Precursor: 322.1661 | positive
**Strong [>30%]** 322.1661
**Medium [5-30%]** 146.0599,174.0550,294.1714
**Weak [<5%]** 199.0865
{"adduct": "[M+H]+", "neutral_mass": "321.1590", "candidate_formulas": "C18H19N5O (-0.4 ppm), C12H24ClF4N3 (-2.1 ppm), C17H23NO5 (+3.7 ppm); 13 CHNOPSFCl formulas within 5 ppm", "formula": "C18H19N5O", "fragments": "294.1714 C17H20N5+", "neutral_losses": "CO (carbon monoxide) to 294.1714", "groups": "amide; benzene ring; pyridine", "smiles": "CC(C)c1nnc2n1CCN(C(=O)c1ccc3ccccc3n1)C2", "name": "2-[3-(PROPAN-2-YL)-5H,6H,7H,8H-[1,2,4]TRIAZOLO[4,3-A]PYRAZINE-7-CARBONYL]QUINOLINE", "instrument": "Orbitrap ID-X", "collision_energy": "NCE 20"}
